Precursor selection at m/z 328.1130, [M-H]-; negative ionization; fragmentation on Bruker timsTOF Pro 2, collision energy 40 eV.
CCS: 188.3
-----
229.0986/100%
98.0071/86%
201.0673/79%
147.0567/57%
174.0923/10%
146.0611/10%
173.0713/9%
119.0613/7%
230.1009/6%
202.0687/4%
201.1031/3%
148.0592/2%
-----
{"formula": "C17H19N3O2S", "rdbe": "10", "smiles": "Cc1ncc(C(=O)NCc2cccc(NC(=O)C3CCC3)c2)s1"}
